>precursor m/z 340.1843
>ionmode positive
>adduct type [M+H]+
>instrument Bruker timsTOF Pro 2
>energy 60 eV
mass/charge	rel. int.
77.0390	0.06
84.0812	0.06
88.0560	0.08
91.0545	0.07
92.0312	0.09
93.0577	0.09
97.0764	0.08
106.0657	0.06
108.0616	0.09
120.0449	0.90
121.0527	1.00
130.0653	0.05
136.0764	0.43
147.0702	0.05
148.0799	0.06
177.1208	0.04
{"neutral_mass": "339.1758", "precursor_ion": "C17H24F2N3O2+", "formula": "C17H23F2N3O2", "smiles": "COc1ccccc1N1CCC(N2CCN(CC(F)F)CC2)C1=O"}
